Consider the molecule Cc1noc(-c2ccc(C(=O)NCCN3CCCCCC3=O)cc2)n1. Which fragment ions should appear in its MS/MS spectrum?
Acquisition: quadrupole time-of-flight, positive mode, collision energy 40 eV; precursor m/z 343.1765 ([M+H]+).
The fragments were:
│ mass/charge │ Abund │ Ion │
│ 103.019 │ 4 │ C7H3O+ │
│ 112.113 │ 3 │ C7H14N+ │
│ 139.124 │ 30 │ C8H15N2+ │
│ 140.108 │ 100 │ C8H14NO+ │
│ 159.056 │ 10 │ C9H7N2O+ │
│ 174.056 │ 3 │ C10H8NO2+ │
│ 187.051 │ 38 │ C10H7N2O2+ │
│ 230.093 │ 25 │ C12H12N3O2+ │
Collision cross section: 189.8
